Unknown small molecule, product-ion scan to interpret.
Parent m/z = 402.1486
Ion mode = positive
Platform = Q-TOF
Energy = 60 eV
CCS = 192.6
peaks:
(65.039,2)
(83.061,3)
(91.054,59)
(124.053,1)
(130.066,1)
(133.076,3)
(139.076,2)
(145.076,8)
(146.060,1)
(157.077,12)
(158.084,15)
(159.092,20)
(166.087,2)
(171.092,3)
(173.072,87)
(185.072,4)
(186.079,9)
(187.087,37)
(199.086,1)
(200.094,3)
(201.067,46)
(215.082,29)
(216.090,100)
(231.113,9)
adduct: [M+H]+
neutral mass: 401.1409
precursor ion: C20H24N3O4S+
fragments: 231.113 C13H15N2O2+, 216.090 C12H12N2O2+, 215.082 C12H11N2O2+, 187.087 C11H11N2O+, 91.054 C7H7+
diagnostic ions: 91.054 = benzyl/tropylium
formula: C20H23N3O4S
rdbe: 11
groups: methoxy; sulfonamide; benzene ring; imidazole
smiles: COc1cc(OC)cc(C(NS(=O)(=O)Cc2ccccc2)c2nccn2C)c1
